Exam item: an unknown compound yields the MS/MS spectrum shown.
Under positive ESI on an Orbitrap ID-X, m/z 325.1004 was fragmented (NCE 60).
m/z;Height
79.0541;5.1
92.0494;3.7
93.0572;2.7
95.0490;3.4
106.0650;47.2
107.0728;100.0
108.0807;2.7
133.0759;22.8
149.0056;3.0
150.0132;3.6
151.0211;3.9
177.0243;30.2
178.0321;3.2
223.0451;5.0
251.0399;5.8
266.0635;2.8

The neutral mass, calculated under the [M+H]+ assumption, is 325.1004 - 1.0073 = 324.0931 Da.
Taking C18H16N2O2S from the 37 candidates at 5 ppm (-0.4 ppm error, RDBE 12).
Assigned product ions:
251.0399 C15H9NOS+, loss of C3H8NO
177.0243 C9H7NOS+, loss of C9H10NO
151.0211 C8H7OS+, loss of C10H10N2O
150.0132 C8H6OS+, loss of C10H11N2O
133.0759 C8H9N2+, loss of C10H8O2S
107.0728 C7H9N+, loss of C11H8NO2S
106.0650 C7H8N+, loss of C11H9NO2S
92.0494 C6H6N+, loss of C12H11NO2S
79.0541 C6H7+, loss of C12H10N2O2S
Fragment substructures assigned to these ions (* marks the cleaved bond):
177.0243 *N=Cc1sc2ccccc2c1O*
151.0211 *Oc1c(*)sc2ccccc12
150.0132 *Oc1c(*)sc2ccccc12
133.0759 *C=NN(C)c1ccccc1
Final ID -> CC(=O)Oc1c(C=NN(C)c2ccccc2)sc2ccccc12 | C18H16N2O2S
